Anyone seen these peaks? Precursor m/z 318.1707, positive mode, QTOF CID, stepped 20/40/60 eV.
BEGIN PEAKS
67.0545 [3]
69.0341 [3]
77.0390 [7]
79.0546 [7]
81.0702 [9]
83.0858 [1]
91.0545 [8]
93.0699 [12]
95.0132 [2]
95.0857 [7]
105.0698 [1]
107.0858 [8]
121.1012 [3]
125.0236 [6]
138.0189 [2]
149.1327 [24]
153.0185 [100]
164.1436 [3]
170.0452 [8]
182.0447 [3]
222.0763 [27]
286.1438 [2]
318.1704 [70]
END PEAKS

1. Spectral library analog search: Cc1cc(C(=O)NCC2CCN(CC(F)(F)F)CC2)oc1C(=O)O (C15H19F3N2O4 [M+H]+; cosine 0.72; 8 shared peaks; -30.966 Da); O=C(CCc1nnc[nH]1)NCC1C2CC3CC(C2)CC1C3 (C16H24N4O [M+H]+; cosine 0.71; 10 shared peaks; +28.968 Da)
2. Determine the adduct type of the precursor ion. [M+H-H2O]+
3. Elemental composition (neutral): C18H25NO5
4. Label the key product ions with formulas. 222.0763 C11H12NO4+; 170.0452 C7H8NO4+; 153.0185 C7H5O4+; 149.1327 C11H17+; 107.0858 C8H11+; 93.0699 C7H9+; 91.0545 C7H7+; 81.0702 C6H9+
5. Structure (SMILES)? C1CCN(C(=O)c2ccc(C(=O)OC)o2)C1C1CC(C)CCC1O
6. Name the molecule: methyl 5-[2-(2-hydroxy-5-methylcyclohexyl)pyrrolidine-1-carbonyl]furan-2-carboxylate
